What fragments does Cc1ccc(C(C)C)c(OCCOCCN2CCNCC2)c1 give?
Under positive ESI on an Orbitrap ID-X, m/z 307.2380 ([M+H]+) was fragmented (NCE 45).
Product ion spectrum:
56.049 = 32% <C3H6N+>
58.065 = 20% <C3H8N+>
70.065 = 13% <C4H8N+>
84.068 = 13% <C4H8N2+>
84.080 = 45% <C5H10N+>
98.083 = 3% <C5H10N2+>
99.091 = 5% <C5H11N2+>
113.107 = 100% <C6H13N2+>
307.238 = 8% <C18H31N2O2+>
